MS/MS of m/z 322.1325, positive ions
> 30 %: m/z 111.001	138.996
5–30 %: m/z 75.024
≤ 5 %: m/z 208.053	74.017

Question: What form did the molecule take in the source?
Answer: [M+H]+
Question: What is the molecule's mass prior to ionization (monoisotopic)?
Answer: 321.1244
Question: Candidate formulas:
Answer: C8H18F3N5O5 (-2.4 ppm), C16H20ClN3O2 (+2.6 ppm), C10H20F4N3O2P (+7.2 ppm); 45 CHNOPSFCl formulas within 10 ppm
Question: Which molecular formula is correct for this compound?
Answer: C16H20ClN3O2
Question: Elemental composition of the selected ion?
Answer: C16H21ClN3O2+
Question: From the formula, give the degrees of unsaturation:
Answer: 8
Question: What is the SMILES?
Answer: CC1(C(=O)N2CCN(C(=O)c3cccc(Cl)c3)CC2)CNC1
Question: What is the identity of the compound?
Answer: 1-(3-chlorobenzoyl)-4-(3-methylazetidine-3-carbonyl)piperazine
Question: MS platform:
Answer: Bruker timsTOF Pro 2
Question: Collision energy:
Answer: 60 eV
Question: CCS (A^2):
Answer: 174.0
